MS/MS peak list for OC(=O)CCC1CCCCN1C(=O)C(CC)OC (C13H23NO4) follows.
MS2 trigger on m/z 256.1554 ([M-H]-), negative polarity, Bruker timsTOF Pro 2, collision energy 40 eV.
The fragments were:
strong (>30%): 156.1028
medium (5-30%): 84.0455 110.0983 116.0716 138.0913 180.1376 212.1661
weak (<5%): 81.0347 107.0499 136.0778 150.0933
CCS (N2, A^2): 163.0
